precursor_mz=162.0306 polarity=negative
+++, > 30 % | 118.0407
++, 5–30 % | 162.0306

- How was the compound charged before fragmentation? [M-H]-
- Calc. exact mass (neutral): 163.0382
- Neutral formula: C7H5N3O2
- Major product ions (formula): 118.0407 C6H4N3-
- Substructures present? carboxylic acid; pyridine
- Give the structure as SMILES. O=C(O)c1cccc2nncn12
- Library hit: [1,2,4]TRIAZOLO[4,3-A]PYRIDINE-5-CARBOXYLIC ACID
- Instrument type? Orbitrap ID-X
- Which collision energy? 15% (normalized)
